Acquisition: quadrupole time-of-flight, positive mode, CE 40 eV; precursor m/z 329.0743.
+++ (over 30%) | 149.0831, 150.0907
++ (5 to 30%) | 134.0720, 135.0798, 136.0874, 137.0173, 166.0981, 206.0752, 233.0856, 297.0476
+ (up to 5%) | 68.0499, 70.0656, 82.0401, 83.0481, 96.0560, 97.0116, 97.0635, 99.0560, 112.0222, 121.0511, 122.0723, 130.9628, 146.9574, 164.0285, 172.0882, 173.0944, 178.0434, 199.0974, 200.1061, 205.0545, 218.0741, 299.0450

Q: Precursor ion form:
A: [M+H]+
Q: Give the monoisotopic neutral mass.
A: 328.0664
Q: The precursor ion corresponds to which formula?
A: C12H17N4O3S2+
Q: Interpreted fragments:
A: 297.0476 C11H13N4O2S2+; 166.0981 C8H12N3O+; 149.0831 C7H9N4+; 146.9574 C4H3O2S2+; 136.0874 C7H10N3+; 134.0720 C7H8N3+; 130.9628 C4H3OS2+; 82.0401 C3H4N3+
Q: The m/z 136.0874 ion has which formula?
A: C7H10N3+
Q: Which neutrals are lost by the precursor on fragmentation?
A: CH4O (methanol) to 297.0476
Q: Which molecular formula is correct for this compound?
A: C12H16N4O3S2
Q: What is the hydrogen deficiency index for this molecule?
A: 7
Q: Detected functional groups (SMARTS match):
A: methoxy, sulfonamide, thiophene
Q: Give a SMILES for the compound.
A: S(=O)(=O)(NC1CCCn2nc(COC)nc21)c1cccs1
Q: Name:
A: N-[2-(methoxymethyl)-5H,6H,7H,8H-[1,2,4]triazolo[1,5-a]pyridin-8-yl]thiophene-2-sulfonamide
